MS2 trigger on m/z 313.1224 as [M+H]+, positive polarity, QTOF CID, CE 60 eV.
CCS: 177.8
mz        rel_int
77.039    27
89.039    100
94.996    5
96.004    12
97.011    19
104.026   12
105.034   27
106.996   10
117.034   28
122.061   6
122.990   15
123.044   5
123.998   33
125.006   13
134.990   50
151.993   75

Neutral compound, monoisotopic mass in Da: 312.1144
Product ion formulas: 151.993 C7H4O2S+, 134.990 C7H3OS+, 123.998 C6H4OS+, 117.034 C8H5O+, 89.039 C7H5+
Formula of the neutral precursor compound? C14H20N2O4S
Groups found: amide, sulfonamide, benzene ring
SMILES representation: C1(OCC)CC(NC(=O)c2cc(C)ccc2S(N)(=O)=O)C1
